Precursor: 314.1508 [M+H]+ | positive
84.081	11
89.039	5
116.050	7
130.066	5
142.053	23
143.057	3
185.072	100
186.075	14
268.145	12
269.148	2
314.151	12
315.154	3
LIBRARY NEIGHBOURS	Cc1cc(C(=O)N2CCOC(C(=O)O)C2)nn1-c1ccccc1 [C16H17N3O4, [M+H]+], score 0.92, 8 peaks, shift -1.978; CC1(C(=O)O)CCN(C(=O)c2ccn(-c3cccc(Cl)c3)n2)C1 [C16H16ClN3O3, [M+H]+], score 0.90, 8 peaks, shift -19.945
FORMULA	C17H19N3O3
FRAGMENTS	268.145 C16H18N3O+, 185.072 C11H9N2O+, 142.053 C9H6N2+
DIAGNOSTIC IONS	84.081 = tetrahydropyridinium (piperidine type)
SMILES	Cc1cc(C(=O)N2CCCCC2C(=O)O)nn1-c1ccccc1
INSTRUMENT	Bruker timsTOF Pro 2
COLLISION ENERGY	20/40/60 eV combined
CCS	175.6
